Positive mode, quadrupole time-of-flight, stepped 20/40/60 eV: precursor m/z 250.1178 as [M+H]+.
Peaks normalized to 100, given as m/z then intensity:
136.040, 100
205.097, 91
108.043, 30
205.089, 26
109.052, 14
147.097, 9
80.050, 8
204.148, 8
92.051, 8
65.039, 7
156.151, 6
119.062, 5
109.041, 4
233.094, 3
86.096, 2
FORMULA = C12H15N3O3
SMILES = c1(C)cc(C(=O)N2CCCC2C(N)=O)cc(O)n1
NAME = (2S)-1-(2-hydroxy-6-methylpyridine-4-carbonyl)pyrrolidine-2-carboxamide
